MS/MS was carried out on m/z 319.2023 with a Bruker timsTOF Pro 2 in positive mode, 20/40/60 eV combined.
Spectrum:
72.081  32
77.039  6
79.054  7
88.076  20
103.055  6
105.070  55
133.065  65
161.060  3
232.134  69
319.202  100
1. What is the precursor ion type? [M+H]+
2. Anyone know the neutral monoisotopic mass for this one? 318.1943
3. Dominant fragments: 232.134 C14H18NO2+, 133.065 C9H9O+, 105.070 C8H9+, 103.055 C8H7+, 88.076 C4H10NO+, 79.054 C6H7+, 77.039 C6H5+, 72.081 C4H10N+
4. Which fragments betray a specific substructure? 77.039 = phenyl
5. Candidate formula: C18H26N2O3
6. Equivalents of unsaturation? 7
7. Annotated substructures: amide; tertiary amine; benzene ring; morpholine
8. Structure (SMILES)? CC(C)(CNC(=O)C1COc2ccccc2C1)N1CCOCC1
9. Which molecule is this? N-[2-methyl-2-(morpholin-4-yl)propyl]-3,4-dihydro-2H-1-benzopyran-3-carboxamide
